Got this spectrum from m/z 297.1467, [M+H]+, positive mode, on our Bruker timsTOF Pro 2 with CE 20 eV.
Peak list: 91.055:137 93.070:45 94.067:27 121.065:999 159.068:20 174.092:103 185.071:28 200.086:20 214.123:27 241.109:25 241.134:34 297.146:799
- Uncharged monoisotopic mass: 296.1386
- Calculated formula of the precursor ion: C15H17N6O+
- Which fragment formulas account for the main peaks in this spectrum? 174.092 C11H12NO+; 121.065 C8H9O+; 93.070 C7H9+; 91.055 C7H7+
- What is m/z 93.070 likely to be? C7H9+
- what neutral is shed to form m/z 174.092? C4H5N5
- What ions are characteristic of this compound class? 91.055 = benzyl/tropylium
- Which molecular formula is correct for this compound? C15H16N6O
- Anyone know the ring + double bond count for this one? 11
- What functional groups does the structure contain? methoxy, aniline nitrogen, benzene ring
- Predicted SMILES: COc1ccccc1CN(c1ccc2nnnn2n1)C1CC1
